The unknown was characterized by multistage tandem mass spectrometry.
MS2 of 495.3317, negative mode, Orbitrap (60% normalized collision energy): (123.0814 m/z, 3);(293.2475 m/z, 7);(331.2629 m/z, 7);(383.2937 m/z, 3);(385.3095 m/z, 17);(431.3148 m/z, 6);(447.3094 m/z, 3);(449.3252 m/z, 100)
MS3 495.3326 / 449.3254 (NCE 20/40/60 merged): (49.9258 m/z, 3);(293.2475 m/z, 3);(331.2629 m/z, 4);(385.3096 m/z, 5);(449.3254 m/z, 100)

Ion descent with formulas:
C28H47O7-, minus CH2O2 gives C27H45O5-
Question: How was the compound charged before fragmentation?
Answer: [M+HCOO]-
Question: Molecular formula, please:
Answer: C27H46O5
Question: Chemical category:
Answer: Steroids and steroid derivatives / Bile acids, alcohols and derivatives
Question: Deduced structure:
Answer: C12CC(O)CCC1(C)C1CC(O)C3(C)C(C(C)CC(C)C(=O)O)CCC3C1C(O)C2CC
